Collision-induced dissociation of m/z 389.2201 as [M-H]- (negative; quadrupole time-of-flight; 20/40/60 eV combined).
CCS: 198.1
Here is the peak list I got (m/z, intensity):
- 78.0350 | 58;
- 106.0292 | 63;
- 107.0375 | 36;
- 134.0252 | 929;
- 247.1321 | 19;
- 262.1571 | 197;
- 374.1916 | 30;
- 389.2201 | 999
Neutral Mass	390.2267
Formula	C20H30N4O4
Rdbe	8
Groups	amide, methoxy, tertiary amine, benzene ring, piperazine, morpholine
Smiles	COc1ccc(NC(=O)C(C)N2CCN(C(=O)CN3CCOCC3)CC2)cc1
